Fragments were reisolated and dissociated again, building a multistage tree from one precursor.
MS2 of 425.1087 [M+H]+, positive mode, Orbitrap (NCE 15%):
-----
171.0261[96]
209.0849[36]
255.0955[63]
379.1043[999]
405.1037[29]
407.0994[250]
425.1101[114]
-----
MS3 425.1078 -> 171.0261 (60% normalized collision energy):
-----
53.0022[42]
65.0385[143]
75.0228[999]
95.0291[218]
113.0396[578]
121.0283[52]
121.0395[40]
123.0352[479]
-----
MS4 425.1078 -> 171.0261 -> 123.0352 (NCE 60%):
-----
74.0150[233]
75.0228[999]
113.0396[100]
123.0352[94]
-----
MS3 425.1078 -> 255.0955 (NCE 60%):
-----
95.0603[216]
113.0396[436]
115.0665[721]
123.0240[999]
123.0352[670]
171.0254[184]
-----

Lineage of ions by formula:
C20H20ClF2N2O4+ -(C12H15ClN2O2)-> C8H5F2O2+
Formula	C20H19ClF2N2O4
Smiles	O=C(c1ccccc1OC(F)F)N1CCN(C(=O)C(O)c2ccccc2Cl)CC1
